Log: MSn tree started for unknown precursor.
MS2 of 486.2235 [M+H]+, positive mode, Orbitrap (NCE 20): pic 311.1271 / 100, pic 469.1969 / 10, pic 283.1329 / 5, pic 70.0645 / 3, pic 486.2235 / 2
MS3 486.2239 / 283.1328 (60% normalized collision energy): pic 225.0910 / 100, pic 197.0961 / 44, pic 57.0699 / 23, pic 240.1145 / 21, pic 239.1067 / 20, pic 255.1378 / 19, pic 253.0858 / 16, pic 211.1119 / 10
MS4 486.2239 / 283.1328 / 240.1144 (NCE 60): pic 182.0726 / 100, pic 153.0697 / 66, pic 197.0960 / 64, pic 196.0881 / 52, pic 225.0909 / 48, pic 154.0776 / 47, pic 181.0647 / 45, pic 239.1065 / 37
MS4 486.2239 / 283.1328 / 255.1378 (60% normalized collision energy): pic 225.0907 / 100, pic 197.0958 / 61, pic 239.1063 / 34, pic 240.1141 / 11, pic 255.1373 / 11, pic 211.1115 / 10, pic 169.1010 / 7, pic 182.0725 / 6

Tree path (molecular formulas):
C25H32N3O7+, minus C7H13N3O4 gives C18H19O3+, minus C2H3O gives C16H16O2+
C25H32N3O7+, minus C7H13N3O4 gives C18H19O3+, minus CO gives C17H19O2+
Formula	C25H31N3O7
Name	EiM07-29236
Smiles	Cc1c(CC(=O)NC(CCCNC(N)=O)C(=O)O)c(=O)oc2c(C)c3occ(C(C)(C)C)c3cc12
